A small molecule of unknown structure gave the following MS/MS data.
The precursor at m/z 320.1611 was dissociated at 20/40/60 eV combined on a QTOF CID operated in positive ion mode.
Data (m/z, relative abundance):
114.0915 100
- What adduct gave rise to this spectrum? [M+H]+
- Best-fit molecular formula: C16H21N3O4
- Name: 4-{[3-(3,4-dimethoxyphenyl)-1,2,4-oxadiazol-5-yl]methyl}-3-methylmorpholine
- Top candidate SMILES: COc1ccc(-c2noc(CN3CCOCC3C)n2)cc1OC
